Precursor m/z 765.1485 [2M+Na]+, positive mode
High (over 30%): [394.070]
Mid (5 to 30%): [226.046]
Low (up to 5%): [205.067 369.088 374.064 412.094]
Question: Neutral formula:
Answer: C17H16F3NO3S
Question: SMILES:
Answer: c1(OC(F)F)ccc(F)cc1CN1CCC(c2ccccc2)S1(=O)=O
Question: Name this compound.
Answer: 2-{[2-(difluoromethoxy)-5-fluorophenyl]methyl}-5-phenyl-1lambda6,2-thiazolidine-1,1-dione
Question: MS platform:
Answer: Bruker timsTOF Pro 2
Question: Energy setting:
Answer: 40 eV
Question: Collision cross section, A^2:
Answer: 242.2
